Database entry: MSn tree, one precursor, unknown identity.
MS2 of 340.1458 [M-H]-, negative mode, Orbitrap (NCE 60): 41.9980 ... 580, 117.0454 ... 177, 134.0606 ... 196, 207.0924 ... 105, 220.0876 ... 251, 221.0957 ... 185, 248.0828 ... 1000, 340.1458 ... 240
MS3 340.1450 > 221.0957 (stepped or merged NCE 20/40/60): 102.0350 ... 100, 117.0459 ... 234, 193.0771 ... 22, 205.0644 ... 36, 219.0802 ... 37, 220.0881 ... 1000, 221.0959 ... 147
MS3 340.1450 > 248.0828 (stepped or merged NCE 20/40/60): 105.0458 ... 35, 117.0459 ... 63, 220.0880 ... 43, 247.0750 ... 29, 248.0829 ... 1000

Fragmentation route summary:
C22H18N3O- -(C8H7O)-> C14H11N3-
C22H18N3O- -(C7H8)-> C15H10N3O-
Identify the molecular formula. C22H19N3O. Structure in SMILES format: Cc1cccc(C(=O)Nc2c(-c3ccccc3)nc3cc(C)ccn23)c1. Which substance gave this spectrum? 3-methyl-N-{7-methyl-2-phenylimidazo[1,2-a]pyridin-3-yl}benzamide.
